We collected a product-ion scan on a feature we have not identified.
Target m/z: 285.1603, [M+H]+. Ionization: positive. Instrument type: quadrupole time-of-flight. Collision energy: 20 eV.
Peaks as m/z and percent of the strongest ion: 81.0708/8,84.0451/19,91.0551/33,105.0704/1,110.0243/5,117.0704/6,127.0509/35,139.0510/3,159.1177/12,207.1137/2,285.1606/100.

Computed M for [M+H]+: 285.1603 - 1.0073 = 284.1530
Within 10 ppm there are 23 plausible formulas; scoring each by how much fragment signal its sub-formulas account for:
C8H22FN6O2P +1.5 ppm, 57%
C17H20N2O2 +1.9 ppm, 67%
C14H21FN2O3 -2.1 ppm, 67%
C7H18F2N8O2 +3.3 ppm, 31%
C14H24N2O2S -9.9 ppm, 67%
Fragment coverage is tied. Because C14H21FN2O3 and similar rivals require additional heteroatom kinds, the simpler C17H20N2O2 is chosen (+1.9 ppm; RDBE 9).
Going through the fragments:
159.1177 C12H15+, loss of C5H6N2O2
127.0509 C5H7N2O2+, loss of C12H14
117.0704 C9H9+, loss of C8H12N2O2
110.0243 C5H4NO2+, loss of C12H17N
91.0551 C7H7+, loss of C10H14N2O2; benzyl/tropylium
84.0451 C4H6NO+, loss of C13H15NO
81.0708 C6H9+, loss of C11H12N2O2
Fragments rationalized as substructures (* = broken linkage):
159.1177 *CC1CCCC1c1ccccc1
127.0509 *NC(=O)c1ncc(C)o1
117.0704 *CCC(*)c1ccccc1
110.0243 *C(=O)c1ncc(C)o1
The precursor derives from 5-methyl-N-[(2-phenylcyclopentyl)methyl]-1,3-oxazole-2-carboxamide (C17H20N2O2), SMILES Cc1cnc(C(=O)NCC2CCCC2c2ccccc2)o1.
